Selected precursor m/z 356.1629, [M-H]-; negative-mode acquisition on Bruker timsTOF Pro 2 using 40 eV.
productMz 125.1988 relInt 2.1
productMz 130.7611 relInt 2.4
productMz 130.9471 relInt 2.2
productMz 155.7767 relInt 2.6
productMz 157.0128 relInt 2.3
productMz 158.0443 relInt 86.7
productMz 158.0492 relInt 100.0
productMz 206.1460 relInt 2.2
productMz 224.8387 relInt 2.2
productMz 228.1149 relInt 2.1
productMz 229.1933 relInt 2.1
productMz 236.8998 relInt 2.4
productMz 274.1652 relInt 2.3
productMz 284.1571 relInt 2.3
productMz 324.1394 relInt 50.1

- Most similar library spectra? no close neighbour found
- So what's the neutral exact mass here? 357.1689
- Identify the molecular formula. C19H23N3O4
- Formula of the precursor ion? C19H22N3O4-
- Translate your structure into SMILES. COc1ccc(-n2ccc(C(=O)N3CCCCC3CCC(=O)O)n2)cc1
